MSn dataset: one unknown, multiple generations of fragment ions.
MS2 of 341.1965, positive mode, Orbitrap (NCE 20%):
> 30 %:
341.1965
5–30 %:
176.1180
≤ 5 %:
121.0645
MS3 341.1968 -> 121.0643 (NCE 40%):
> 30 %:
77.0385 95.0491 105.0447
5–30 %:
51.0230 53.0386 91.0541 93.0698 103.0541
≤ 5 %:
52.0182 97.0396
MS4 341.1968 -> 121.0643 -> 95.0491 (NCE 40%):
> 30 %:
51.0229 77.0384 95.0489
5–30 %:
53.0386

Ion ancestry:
C19H25N4O2+ -(C11H16N4O)-> C8H9O+ -(C2H2)-> C6H7O+
Question: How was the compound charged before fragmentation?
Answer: [M+H]+
Question: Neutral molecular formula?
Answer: C19H24N4O2
Question: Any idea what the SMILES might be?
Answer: CC(Oc1ccccc1)C(=O)NCC1CCN(c2cnccn2)CC1
